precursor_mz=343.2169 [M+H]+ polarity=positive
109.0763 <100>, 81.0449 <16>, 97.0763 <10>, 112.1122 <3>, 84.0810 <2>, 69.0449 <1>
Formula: C16H30N4O2S
Smiles: CCC1CN(S(=O)(=O)C(C)C)CCC1NCc1nccn1CC
Instrument: Bruker timsTOF Pro 2
Collision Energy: 40 eV
Ccs: 179.3
